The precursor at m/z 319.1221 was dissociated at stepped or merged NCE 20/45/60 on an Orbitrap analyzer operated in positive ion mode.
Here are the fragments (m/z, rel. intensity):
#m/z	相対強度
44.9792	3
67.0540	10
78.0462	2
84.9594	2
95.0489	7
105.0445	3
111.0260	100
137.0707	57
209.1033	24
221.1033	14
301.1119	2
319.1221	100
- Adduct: [M+H]+
- Exact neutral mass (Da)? 318.1150
- Composition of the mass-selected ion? C15H19N4O2S+
- Exercise: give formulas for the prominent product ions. 221.1033 C10H13N4O2+; 209.1033 C9H13N4O2+; 111.0260 C6H7S+
- State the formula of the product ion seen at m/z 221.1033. C10H13N4O2+
- Identify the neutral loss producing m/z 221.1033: C5H6S
- Give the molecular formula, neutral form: C15H18N4O2S
- Hydrogen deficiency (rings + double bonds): 9
- List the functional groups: amide, aniline nitrogen, morpholine, thiophene, pyrimidine
- Connectivity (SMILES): O=C(NCCc1cccs1)c1cc(N2CCOCC2)ncn1
